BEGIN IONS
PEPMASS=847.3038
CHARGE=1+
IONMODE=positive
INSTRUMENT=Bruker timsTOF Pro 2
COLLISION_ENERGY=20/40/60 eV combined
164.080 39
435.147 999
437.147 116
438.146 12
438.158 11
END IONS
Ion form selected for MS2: [2M+Na]+
What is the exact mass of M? 412.1569
What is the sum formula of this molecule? C21H24N4O3S
Determine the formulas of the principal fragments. 164.080 C6H11N3NaO+
Predicted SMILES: CC(C)c1ccc(C(=O)Nc2sccc2C(=O)N2CCN3C(=O)NCC3C2)cc1
